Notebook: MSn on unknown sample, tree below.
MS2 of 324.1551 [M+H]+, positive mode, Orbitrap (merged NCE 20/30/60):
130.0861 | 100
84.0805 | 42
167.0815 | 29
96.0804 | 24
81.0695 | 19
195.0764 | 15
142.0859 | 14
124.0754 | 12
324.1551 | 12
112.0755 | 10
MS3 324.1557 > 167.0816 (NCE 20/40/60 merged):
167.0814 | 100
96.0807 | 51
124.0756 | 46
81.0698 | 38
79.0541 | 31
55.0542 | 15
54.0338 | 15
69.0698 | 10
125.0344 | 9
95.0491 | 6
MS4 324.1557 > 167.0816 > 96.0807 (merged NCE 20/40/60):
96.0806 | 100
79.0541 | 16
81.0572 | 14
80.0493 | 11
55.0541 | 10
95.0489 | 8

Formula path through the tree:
C15H22N3O5+ -(C7H11NO3)-> C8H11N2O2+ -(C2HNO2)-> C6H10N+
{"formula": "C15H21N3O5", "smiles": "CC1(C(=O)O)CCN(C(=O)C2CCC3(CC2)NC(=O)NC3=O)C1"}
